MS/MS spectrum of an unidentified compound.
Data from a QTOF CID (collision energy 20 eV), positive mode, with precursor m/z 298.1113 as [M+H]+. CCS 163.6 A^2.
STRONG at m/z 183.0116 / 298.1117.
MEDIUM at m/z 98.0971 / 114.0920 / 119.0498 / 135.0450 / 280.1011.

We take [M+H]+, so the intact neutral weighs 298.1113 - 1.0073 = 297.1040 Da.
Of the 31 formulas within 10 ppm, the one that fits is C14H19NO4S (+1.8 ppm, RDBE 6).
Fragments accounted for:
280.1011 C14H18NO3S+, loss of water (H2O)
183.0116 C8H7O3S+, loss of C6H13NO
119.0498 C8H7O+, loss of C6H13NO3S
114.0920 C6H12NO+, loss of C8H8O3S
98.0971 C6H12N+, loss of C8H8O4S
Structural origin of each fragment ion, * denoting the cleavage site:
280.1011 *CC1CN(S(=O)(=O)c2ccc3c(c2)CCO3)CC1C
183.0116 *S(=O)(=O)c1ccc2c(c1)CCO2
119.0498 *c1ccc2c(c1)CCO2
114.0920 *N1CC(C)C(CO)C1
The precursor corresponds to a C14H19NO4S species with structure CC1CN(S(=O)(=O)c2ccc3c(c2)CCO3)CC1CO.
